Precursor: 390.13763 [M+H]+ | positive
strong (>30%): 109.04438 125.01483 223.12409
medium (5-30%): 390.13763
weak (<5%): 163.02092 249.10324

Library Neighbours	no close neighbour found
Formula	C20H21ClFN3O2
Fragments	223.12409 C12H16FN2O+, 109.04438 C7H6F+
Diagnostic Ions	109.04438 = fluorobenzyl
Rdbe	11
Smiles	O=C(NCc1ccc(Cl)cc1)NCC1CC(=O)N(Cc2ccc(F)cc2)C1
Instrument	Orbitrap ID-X
Collision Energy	merged NCE 15/20/60
